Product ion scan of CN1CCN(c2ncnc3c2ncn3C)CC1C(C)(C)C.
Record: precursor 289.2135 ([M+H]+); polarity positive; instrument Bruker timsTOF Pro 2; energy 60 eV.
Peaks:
79.029; 13
81.045; 12
106.041; 32
108.056; 26
133.051; 100 [C6H5N4+]
135.067; 30 [C6H7N4+]
149.081; 40
150.079; 18 [C6H8N5+]
162.078; 19 [C7H8N5+]
174.078; 23 [C8H8N5+]
176.094; 61 [C8H10N5+]
200.094; 11 [C10H10N5+]
CCS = 169.4
